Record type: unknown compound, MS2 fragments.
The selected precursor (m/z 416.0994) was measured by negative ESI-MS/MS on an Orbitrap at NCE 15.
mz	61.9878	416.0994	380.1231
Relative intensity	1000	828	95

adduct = [M+Cl]-
formula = C18H18F3N3O3
smiles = O=C(NCc1ccc(OC(F)(F)F)cc1)c1cncc(N2CCOCC2)c1
